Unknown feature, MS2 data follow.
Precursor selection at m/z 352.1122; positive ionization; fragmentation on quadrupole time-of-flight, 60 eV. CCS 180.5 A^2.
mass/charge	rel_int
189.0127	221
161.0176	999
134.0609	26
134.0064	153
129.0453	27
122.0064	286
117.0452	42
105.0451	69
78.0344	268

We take [M+H]+, so the intact neutral weighs 352.1122 - 1.0073 = 351.1049 Da.
Within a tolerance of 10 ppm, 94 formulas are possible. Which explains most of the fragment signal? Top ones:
C12H17N9S2 +0.3 ppm, 88%
C16H18FN3O3S -1.0 ppm, 100%
C10H19FN7O2PS +1.9 ppm, 100%
C19H17N3O2S +2.2 ppm, 100%
C9H15F2N9O2S +3.3 ppm, 89%
Rather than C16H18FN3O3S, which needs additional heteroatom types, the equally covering C19H17N3O2S is selected (+2.2 ppm, RDBE 13).
Key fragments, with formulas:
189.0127 C9H5N2OS+, loss of C10H13NO
161.0176 C8H5N2S+, loss of C11H13NO2
78.0344 C5H4N+, loss of C14H14N2O2S
Compound: 2,6-dimethyl-4-[2-(pyridin-2-yl)-1,3-thiazole-4-carbonyl]-3,4-dihydro-2H-1,4-benzoxazine. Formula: C19H17N3O2S. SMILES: c1ccc(-c2nc(C(=O)N3CC(C)Oc4ccc(C)cc43)cs2)nc1.
Positional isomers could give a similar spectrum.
